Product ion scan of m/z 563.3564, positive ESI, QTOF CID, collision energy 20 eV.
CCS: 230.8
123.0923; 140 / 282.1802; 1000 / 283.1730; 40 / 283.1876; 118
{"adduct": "[2M+H]+", "formula": "C14H23N3O3", "smiles": "COCC1(C(=O)O)CCCN1Cc1cnn(C(C)C)c1", "name": "2-(methoxymethyl)-1-{[1-(propan-2-yl)-1H-pyrazol-4-yl]methyl}pyrrolidine-2-carboxylic acid"}
